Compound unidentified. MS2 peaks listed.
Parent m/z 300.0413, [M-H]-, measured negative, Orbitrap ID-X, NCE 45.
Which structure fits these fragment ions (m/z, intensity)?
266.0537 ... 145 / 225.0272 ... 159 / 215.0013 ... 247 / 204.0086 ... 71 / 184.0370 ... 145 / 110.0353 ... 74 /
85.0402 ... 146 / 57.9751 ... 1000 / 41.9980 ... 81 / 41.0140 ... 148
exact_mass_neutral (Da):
301.0497
To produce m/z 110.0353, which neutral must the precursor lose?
C8H5F3S
Fingerprint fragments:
41.9980 = cyanate
Molecular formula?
C12H10F3N3OS
Structural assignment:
Cc1n[nH]c(SCc2cccc(C(F)(F)F)c2)nc1=O
